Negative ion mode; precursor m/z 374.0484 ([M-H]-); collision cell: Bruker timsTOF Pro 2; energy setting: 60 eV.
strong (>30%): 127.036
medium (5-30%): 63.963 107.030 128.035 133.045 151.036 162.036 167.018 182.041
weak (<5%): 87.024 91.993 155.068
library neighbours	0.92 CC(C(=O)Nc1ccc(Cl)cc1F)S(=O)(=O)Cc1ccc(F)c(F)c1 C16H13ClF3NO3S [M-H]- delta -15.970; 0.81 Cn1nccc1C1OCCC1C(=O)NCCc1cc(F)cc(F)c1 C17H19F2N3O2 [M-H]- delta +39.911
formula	C16H13F4NO3S
smiles	Fc1ccc(CS(=O)(=O)C(C)C(=O)Nc2cc(F)ccc2F)cc1F
